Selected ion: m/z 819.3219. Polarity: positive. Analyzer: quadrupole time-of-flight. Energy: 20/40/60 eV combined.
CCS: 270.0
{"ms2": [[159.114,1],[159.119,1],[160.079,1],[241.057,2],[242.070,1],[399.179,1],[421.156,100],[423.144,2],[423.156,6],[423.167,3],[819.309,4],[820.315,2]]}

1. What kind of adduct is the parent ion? [2M+Na]+
2. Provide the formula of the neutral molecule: C22H26N2O3S
3. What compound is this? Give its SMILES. CC(C)c1ccc2c(c1)C(NC(=O)c1cc3c(c(S(N)(=O)=O)c1)CCC3)CC2
